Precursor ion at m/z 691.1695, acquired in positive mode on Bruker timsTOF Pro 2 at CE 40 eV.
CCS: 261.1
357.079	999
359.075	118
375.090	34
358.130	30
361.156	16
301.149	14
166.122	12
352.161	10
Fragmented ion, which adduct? [2M+Na]+. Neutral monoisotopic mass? 334.0896. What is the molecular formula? C14H17ClF2N2O3. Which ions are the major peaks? 357.079 C14H17ClF2N2NaO3+. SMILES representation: CC(C)Oc1ncc(C(=O)N2CCC(O)(C(F)F)C2)cc1Cl.
